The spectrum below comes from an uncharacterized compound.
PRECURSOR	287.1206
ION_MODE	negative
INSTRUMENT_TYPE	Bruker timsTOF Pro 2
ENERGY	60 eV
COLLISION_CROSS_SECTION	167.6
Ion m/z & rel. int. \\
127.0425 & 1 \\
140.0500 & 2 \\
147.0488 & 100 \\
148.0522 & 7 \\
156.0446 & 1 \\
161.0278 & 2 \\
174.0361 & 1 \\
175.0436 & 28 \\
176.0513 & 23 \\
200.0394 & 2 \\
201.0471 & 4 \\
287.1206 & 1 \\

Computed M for [M-H]-: 287.1206 + 1.0073 = 288.1279
26 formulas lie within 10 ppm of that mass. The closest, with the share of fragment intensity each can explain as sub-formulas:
C16H17FN2O2 +1.6 ppm, 100%
C11H18ClFN6 +4.6 ppm, 99%
C9H14F2N8O +7.0 ppm, 100%
C11H20N4O3S +7.9 ppm, 100%
Coverage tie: C16H17FN2O2 and C9H14F2N8O. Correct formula C16H17FN2O2, mass error +1.6 ppm, RDBE 9.
Explaining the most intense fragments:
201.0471 C11H6FN2O-, loss of C5H10O
176.0513 C10H7FNO-, loss of C6H9NO
175.0436 C10H6FNO-, loss of C6H10NO
147.0488 C9H6FN-, loss of C7H10NO2
Annotation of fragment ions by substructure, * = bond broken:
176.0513 *c1c[nH]c2c(C)cc(F)cc2c1=O
175.0436 *c1c[nH]c2c(C)cc(F)cc2c1=O
The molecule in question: 6-fluoro-8-methyl-3-(piperidine-1-carbonyl)-1,4-dihydroquinolin-4-one (C16H17FN2O2), SMILES Cc1cc(F)cc2c(=O)c(C(=O)N3CCCCC3)c[nH]c12.
